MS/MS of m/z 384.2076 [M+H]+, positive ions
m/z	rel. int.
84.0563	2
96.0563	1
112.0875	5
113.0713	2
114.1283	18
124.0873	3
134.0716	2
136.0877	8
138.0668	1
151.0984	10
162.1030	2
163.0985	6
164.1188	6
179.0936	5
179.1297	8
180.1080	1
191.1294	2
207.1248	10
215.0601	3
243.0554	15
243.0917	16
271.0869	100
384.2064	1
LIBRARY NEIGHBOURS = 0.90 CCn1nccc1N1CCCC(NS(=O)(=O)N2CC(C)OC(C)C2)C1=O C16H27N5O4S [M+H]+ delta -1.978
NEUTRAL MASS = 383.1991
FORMULA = C17H29N5O3S
SMILES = CCn1nccc1N1CCCC(NS(=O)(=O)N2CC(C)CC(C)C2)C1=O
INSTRUMENT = Bruker timsTOF Pro 2
COLLISION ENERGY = 40 eV
CCS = 190.0
